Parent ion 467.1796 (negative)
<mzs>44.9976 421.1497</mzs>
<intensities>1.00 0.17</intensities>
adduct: [M+HCOO]-
formula: C22H25F3N2O3
rdbe: 10
smiles: O(c1cc(C)n(C)c(=O)c1)C1CCN(C(=O)CCc2ccc(C(F)(F)F)cc2)CC1
instrument: Orbitrap ID-X
collision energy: 20% (normalized)
